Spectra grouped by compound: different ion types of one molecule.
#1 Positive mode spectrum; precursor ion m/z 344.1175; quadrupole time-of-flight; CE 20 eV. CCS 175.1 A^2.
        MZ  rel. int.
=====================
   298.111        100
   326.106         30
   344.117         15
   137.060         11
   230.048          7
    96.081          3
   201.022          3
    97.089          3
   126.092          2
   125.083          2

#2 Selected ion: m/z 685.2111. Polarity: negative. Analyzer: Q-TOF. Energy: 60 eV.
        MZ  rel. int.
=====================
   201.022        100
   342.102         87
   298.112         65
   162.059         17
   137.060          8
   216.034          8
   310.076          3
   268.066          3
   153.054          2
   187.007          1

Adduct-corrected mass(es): 343.1102 from 344.1175 as [M+H]+, 343.1092 from 685.2111 as [2M-H]-.
Formula:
C15H21NO6S
Formula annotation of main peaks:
from the [M+H]+ precursor, 326.106 C15H20NO5S+; 298.111 C14H20NO4S+; 230.048 C9H12NO4S+; 137.060 C8H9O2+; 96.081 C6H10N+
Identify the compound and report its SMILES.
COc1cc(OC)cc(S(=O)(=O)N2CCC(C(=O)O)C(C)C2)c1
